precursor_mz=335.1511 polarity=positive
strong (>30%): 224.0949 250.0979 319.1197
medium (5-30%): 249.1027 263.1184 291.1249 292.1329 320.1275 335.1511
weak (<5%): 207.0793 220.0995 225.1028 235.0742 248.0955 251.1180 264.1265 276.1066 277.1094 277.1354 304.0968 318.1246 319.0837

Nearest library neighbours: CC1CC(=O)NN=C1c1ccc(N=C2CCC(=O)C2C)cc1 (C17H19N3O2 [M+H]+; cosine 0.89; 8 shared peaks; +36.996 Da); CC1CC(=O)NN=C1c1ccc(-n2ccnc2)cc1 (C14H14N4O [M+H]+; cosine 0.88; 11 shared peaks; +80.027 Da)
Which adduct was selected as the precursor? [M+H]+
Top-ranked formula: C19H18N4O2
Which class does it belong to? Benzimidazoles / Phenylbenzimidazoles
Structure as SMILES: COc1ccc(-c2nc3ccc(C4=NNC(=O)CC4C)cc3[nH]2)cc1
Identify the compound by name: pimobendan
Which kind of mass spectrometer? Orbitrap ID-X
CE: 60% (normalized)
